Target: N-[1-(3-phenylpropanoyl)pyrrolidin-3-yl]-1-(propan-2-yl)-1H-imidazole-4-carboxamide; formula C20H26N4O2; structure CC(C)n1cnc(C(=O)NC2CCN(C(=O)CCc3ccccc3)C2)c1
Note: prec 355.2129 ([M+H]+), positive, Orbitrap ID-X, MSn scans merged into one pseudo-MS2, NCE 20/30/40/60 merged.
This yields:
	223.1557=100 = C11H19N4O+
	155.0815=62 = C7H11N2O2+
	95.0240=47 = C4H3N2O+
	113.0346=33
	355.2136=17 = C20H27N4O2+
	177.1136=16 = C9H13N4+
	135.0665=15
	70.0651=14 = C4H8N+
